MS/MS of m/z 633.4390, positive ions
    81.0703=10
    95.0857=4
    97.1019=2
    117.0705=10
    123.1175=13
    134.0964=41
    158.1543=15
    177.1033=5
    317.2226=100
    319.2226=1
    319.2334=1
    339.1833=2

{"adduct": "[2M+H]+", "neutral_mass": "316.2151", "formula": "C19H28N2O2", "rdbe": "7", "smiles": "CC(CCO)C1(CNC(=O)NC2Cc3ccccc3C2)CCC1", "instrument": "Bruker timsTOF Pro 2", "collision_energy": "20/40/60 eV combined", "ccs": "261.5"}
